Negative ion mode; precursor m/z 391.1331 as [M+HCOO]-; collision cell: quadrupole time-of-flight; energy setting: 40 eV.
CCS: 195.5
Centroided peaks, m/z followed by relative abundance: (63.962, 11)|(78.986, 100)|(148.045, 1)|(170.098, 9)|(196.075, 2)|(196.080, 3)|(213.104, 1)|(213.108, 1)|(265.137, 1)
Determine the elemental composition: C18H22N2O3S
Functional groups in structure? urea, benzene ring, pyrrolidine
Structure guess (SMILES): CC(NC(=O)N1CCC(S(C)(=O)=O)C1)c1ccc2ccccc2c1
